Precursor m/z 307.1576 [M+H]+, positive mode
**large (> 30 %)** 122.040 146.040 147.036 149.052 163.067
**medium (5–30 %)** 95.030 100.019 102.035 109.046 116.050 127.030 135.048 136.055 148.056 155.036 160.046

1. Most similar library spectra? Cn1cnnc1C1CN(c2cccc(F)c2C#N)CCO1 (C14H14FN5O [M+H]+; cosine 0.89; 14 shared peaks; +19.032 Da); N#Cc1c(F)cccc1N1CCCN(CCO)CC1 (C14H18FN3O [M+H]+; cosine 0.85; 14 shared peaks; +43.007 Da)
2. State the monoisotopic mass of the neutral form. 306.1492
3. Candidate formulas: C8H19FN10S (+1.4 ppm), C14H24ClFN2O2 (-2.3 ppm), C15H19FN4O2 (+3.7 ppm), C10H19F5N4O (+7.9 ppm); 29 CHNOPSFCl formulas within 10 ppm
4. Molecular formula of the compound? C15H19FN4O2
5. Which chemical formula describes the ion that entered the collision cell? C15H20FN4O2+
6. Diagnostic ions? 109.046 = fluorobenzyl
7. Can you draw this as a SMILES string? CN(CC(N)=O)CC1CN(c2cccc(F)c2C#N)CCO1
8. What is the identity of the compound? 2-({[4-(2-cyano-3-fluorophenyl)morpholin-2-yl]methyl}(methyl)amino)acetamide
9. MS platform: Bruker timsTOF Pro 2
10. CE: 60 eV
11. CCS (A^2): 168.4
